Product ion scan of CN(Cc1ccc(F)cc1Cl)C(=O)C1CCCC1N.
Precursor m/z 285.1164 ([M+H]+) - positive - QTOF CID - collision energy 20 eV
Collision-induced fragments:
moz 112.0760 | intensity 30; moz 143.0061 | intensity 24; moz 174.0484 | intensity 100; moz 268.0898 | intensity 10; moz 285.1167 | intensity 45
Collision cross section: 163.9
